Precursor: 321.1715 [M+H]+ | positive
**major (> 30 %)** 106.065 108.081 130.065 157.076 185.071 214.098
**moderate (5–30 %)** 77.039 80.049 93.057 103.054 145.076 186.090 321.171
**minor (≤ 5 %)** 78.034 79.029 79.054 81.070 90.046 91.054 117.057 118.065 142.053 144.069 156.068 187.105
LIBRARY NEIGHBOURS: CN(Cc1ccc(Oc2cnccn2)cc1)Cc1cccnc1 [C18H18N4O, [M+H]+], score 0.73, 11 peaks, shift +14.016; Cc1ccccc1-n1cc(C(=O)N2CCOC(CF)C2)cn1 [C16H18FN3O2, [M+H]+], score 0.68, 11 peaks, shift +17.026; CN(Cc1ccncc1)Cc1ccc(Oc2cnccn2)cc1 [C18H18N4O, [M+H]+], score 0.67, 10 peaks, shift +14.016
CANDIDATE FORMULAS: C19H20N4O (+1.6 ppm), C9H21FN10S (-4.1 ppm), C16H24N4OS (-8.9 ppm), C12H25N4O4P (+9.0 ppm); 31 CHNOPSFCl formulas within 10 ppm
FORMULA: C19H20N4O
FRAGMENTS: 185.071 C11H9N2O+; 157.076 C10H9N2+; 108.081 C7H10N+
NAME: methyl({[4-(pyrazin-2-yloxy)phenyl]methyl})[1-(pyridin-3-yl)ethyl]amine
SMILES: CC(c1cccnc1)N(C)Cc1ccc(Oc2cnccn2)cc1
INSTRUMENT: Bruker timsTOF Pro 2
COLLISION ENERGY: 20/40/60 eV combined
CCS: 169.3
